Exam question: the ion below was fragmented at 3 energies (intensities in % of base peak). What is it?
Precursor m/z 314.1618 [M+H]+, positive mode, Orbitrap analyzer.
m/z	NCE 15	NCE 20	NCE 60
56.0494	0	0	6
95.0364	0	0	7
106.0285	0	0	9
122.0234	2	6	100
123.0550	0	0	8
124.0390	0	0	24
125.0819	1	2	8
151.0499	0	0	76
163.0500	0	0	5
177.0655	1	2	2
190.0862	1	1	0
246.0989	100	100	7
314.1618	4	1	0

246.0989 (C11H12N5O2+) dominates at low energy and 122.0234 (C6H4NO2+) at high energy.
1. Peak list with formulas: 246.0989 C11H12N5O2+; 151.0499 C7H7N2O2+; 124.0390 C6H6NO2+; 122.0234 C6H4NO2+
2. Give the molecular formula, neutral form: C16H19N5O2
3. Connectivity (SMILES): c1cc(OC2CCCC2)ncc1C(=O)N1CC(n2nccn2)C1
